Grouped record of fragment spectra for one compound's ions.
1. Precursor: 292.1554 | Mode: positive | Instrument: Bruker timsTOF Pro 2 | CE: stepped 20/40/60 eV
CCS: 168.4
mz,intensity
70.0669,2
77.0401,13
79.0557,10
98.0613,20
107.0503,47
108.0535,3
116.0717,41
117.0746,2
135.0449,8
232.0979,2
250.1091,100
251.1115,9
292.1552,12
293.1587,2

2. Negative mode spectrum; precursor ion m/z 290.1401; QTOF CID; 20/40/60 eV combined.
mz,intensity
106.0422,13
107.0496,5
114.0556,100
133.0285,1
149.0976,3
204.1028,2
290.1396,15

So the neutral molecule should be 291.1481 from 292.1554 as [M+H]+; 291.1474 from 290.1401 as [M-H]-.
Q: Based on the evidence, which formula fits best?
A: C16H21NO4
Q: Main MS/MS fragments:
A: from the [M+H]+ precursor, 250.1091 C13H16NO4+, 116.0717 C5H10NO2+, 107.0503 C7H7O+, 98.0613 C5H8NO+, 77.0401 C6H5+
Q: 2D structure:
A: CC(C)Oc1ccccc1CC(=O)N1CCC(C(=O)O)C1
Q: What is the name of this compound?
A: 1-{2-[2-(propan-2-yloxy)phenyl]acetyl}pyrrolidine-3-carboxylic acid
